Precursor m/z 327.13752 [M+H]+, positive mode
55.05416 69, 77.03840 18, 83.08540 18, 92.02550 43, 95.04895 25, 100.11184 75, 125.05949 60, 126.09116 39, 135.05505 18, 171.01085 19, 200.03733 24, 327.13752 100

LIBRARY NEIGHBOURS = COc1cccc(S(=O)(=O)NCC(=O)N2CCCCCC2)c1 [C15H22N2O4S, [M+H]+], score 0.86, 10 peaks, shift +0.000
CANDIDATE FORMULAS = C13H16F2N6O2 (-0.1 ppm), C15H22N2O4S (+0.7 ppm), C15H20ClFN4O (-2.2 ppm), C17H24Cl2N2 (-4.3 ppm); 29 CHNOPSFCl formulas within 5 ppm
FORMULA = C15H22N2O4S
FRAGMENTS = 200.03733 C8H10NO3S+; 171.01085 C7H7O3S+; 126.09116 C7H12NO+; 100.11184 C6H14N+; 95.04895 C6H7O+; 92.02550 C6H4O+; 83.08540 C6H11+; 55.05416 C4H7+
DIAGNOSTIC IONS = 77.03840 = phenyl
GROUPS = amide; methoxy; sulfonamide; benzene ring; piperidine
SMILES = COc1cccc(S(=O)(=O)NCC(=O)N2CCCCC2C)c1
INSTRUMENT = Orbitrap ID-X, MSn scans merged into one pseudo-MS2
COLLISION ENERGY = NCE 20/30/40/60 merged
